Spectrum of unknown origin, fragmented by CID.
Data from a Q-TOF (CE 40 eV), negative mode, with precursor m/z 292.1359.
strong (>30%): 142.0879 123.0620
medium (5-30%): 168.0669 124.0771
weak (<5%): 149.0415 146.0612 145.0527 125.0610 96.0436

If [M-H]- is correct, the neutral compound is 292.1359 + 1.0073 = 293.1432 Da.
Only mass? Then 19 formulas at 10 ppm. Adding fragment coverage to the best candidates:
C16H20FNO3 +1.6 ppm, 99%
C13H21F2NO4 -2.3 ppm, 96%
C11H23N3O4S +7.7 ppm, 98%
Since C16H20FNO3 explains more fragment intensity than any rival, it was chosen (+1.6 ppm, RDBE 7).
Subformula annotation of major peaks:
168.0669 C8H10NO3-, loss of C8H9F
149.0415 C9H6FO-, loss of C7H13NO2
146.0612 C9H8NO-, loss of C7H11FO2
142.0879 C7H12NO2-, loss of C9H7FO
125.0610 C7H9O2-, loss of C9H10FNO
124.0771 C7H10NO-, loss of C9H9FO2
123.0620 C8H8F-, loss of C8H11NO3
Spectrum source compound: Cc1ccc(F)c(CC(=O)NC2CCC(C(=O)O)CC2)c1, C16H20FNO3.
